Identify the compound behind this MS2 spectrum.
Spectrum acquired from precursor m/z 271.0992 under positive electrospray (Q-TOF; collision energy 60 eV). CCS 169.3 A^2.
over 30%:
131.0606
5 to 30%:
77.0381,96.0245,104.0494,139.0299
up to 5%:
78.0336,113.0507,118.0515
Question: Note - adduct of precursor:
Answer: [M+H]+
Question: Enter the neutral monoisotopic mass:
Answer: 270.0917
Question: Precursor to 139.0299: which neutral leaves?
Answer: C8H8N2
Question: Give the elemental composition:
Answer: C14H11FN4O
Question: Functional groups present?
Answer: amide; pyridine; aryl fluoride
Question: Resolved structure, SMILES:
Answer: O=C(Cc1c[nH]c2ncccc12)Nc1cncc(F)c1
Question: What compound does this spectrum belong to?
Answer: N-(5-fluoropyridin-3-yl)-2-{1H-pyrrolo[2,3-b]pyridin-3-yl}acetamide
